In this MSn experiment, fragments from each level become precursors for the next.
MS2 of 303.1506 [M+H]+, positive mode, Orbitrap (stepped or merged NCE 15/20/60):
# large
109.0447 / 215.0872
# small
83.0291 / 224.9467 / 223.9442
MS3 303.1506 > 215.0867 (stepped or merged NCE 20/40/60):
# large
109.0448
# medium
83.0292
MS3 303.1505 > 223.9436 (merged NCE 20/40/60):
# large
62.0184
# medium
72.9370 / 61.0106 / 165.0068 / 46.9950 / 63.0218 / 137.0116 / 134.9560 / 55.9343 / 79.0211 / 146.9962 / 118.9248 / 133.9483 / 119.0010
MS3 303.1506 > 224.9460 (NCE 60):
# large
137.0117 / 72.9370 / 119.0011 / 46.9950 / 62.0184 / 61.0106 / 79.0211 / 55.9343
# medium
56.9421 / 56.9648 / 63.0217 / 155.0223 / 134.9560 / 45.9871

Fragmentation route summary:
C17H20FN2O2+ -(C3H8N2O)-> C14H12FO+
FORMULA	C17H19FN2O2
CLASS	Organic acids and derivatives > Carboxylic acids and derivatives > Amino acids, peptides, and analogues
SMILES	CC(NCc1ccc(OCc2cccc(F)c2)cc1)C(N)=O
NAME	Safinamide
